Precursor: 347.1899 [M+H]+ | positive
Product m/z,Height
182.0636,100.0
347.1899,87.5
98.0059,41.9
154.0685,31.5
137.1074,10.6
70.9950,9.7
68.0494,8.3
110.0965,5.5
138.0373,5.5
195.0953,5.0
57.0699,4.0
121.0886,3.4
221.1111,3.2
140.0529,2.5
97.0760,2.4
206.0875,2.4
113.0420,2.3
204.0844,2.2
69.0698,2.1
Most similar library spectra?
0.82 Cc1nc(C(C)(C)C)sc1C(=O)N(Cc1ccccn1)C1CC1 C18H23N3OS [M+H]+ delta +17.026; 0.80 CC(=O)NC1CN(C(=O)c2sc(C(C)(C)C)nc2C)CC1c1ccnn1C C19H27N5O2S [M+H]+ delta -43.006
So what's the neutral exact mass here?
346.1827
Candidate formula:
C18H26N4OS
Assign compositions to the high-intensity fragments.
195.0953 C10H15N2S+, 182.0636 C9H12NOS+, 154.0685 C8H12NS+, 138.0373 C7H8NS+, 137.1074 C8H13N2+, 98.0059 C4H4NS+, 57.0699 C4H9+
Structural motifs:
amide; thiazole; pyrimidine
Structure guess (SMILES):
Cc1nc(C(C)(C)C)sc1C(=O)N(C)Cc1cnc(C(C)C)nc1
Instrument:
Orbitrap ID-X
CE:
merged NCE 20/45/60
